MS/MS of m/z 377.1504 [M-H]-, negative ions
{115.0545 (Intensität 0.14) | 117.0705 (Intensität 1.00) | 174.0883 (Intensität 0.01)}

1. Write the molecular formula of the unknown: C22H22N2O4
2. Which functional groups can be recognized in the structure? carboxylic acid; amide; lactam; benzene ring; pyrrolidine
3. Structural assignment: C1(C(=O)O)CN(C(=O)c2cccc(N3CCCC3=O)c2)CC1c1ccccc1
4. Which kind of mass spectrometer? Bruker timsTOF Pro 2
5. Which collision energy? 60 eV
6. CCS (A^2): 208.5
